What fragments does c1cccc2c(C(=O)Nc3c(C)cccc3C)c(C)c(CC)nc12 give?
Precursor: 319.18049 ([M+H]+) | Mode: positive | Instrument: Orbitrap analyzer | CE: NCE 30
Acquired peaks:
strong (>30%): 181.06448 248.10680
medium (5-30%): 72.08042 81.03308 122.09600
weak (<5%): 70.06490 140.10678
